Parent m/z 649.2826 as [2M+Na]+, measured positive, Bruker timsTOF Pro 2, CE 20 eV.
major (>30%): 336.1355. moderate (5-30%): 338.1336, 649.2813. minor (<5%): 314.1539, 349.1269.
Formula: C14H23N3O3S
Precursor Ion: C28H46N6NaO6S2+
